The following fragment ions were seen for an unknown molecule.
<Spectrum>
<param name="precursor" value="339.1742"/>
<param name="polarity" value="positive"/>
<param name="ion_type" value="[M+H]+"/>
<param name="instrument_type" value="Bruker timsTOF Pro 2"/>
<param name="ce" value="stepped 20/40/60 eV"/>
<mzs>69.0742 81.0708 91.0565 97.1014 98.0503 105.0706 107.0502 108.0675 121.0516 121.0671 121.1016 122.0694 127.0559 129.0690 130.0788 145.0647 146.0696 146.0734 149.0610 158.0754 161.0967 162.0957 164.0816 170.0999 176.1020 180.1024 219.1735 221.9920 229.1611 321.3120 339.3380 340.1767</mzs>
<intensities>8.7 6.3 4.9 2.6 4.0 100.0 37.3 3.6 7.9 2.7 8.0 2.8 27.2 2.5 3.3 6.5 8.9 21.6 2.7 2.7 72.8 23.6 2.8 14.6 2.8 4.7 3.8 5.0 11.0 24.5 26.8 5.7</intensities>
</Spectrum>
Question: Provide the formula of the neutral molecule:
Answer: C17H26N2O3S
Question: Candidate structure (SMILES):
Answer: COc1ccccc1C1(CNS(=O)(=O)N(C)C(C)C2CC2)CC1
Question: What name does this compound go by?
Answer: [(1-cyclopropylethyl)(methyl)sulfamoyl]({[1-(2-methoxyphenyl)cyclopropyl]methyl})amine
